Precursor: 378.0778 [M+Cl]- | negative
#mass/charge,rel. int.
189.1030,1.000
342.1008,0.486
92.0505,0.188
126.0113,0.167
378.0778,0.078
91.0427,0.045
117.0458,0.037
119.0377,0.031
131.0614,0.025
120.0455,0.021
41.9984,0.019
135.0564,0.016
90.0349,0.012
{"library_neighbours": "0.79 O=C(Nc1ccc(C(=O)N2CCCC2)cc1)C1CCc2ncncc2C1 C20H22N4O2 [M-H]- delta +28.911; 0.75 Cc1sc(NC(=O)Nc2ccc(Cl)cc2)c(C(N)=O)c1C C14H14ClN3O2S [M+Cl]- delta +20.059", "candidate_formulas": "C10H19ClF5N3O2 (-0.6 ppm), C16H14FN5O3 (+1.0 ppm), C18H18ClN3O2 (-1.0 ppm); 32 CHNOPSFCl formulas within 5 ppm", "formula": "C18H18ClN3O2", "smiles": "O=C(Nc1ccc(C(=O)N2CCCC2)cc1)Nc1cccc(Cl)c1", "instrument": "Orbitrap ID-X, MSn scans merged into one pseudo-MS2", "collision_energy": "merged NCE 15/20/40/60"}
